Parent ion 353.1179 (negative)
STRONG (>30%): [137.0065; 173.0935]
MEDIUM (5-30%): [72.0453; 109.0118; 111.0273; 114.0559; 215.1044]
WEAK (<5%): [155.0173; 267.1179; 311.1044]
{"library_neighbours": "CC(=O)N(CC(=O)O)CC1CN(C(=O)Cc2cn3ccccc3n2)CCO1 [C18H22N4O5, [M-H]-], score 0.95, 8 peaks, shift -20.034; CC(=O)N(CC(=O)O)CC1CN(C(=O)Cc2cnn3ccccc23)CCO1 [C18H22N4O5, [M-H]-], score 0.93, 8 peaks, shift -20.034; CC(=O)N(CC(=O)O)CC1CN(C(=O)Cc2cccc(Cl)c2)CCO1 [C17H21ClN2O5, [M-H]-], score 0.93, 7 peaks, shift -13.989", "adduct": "[M-H]-", "candidate_formulas": "C16H22N2O5S (+0.7 ppm), C16H28ClFOS2 (-0.7 ppm), C9H20ClFN10S (-3.9 ppm), C12H13F3N10 (-7.1 ppm), C25H16F2 (+9.0 ppm); 90 CHNOPSFCl formulas within 10 ppm", "formula": "C16H22N2O5S", "groups": "carboxylic acid, amide, morpholine, thiophene", "smiles": "CC(=O)N(CC(=O)O)CC1CN(C(=O)Cc2ccc(C)s2)CCO1", "instrument": "Bruker timsTOF Pro 2", "collision_energy": "40 eV", "ccs": "181.8"}
